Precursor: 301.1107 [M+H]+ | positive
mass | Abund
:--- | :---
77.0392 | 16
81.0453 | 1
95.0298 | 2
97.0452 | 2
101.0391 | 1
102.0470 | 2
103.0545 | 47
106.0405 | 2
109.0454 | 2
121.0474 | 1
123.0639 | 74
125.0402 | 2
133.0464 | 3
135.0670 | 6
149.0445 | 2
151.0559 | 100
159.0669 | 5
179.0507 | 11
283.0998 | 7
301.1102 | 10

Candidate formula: C15H13FN4O2. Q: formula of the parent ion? C15H14FN4O2+. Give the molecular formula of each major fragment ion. 283.0998 C15H12FN4O+; 179.0507 C10H8FO2+; 151.0559 C9H8FO+; 135.0670 C6H7N4+; 103.0545 C8H7+. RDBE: 11. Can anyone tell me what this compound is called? N-(4-cyano-3-methyl-1H-pyrazol-5-yl)-6-fluoro-3,4-dihydro-2H-1-benzopyran-3-carboxamide. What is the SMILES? Cc1n[nH]c(NC(=O)C2COc3ccc(F)cc3C2)c1C#N. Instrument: Bruker timsTOF Pro 2. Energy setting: stepped 20/40/60 eV.
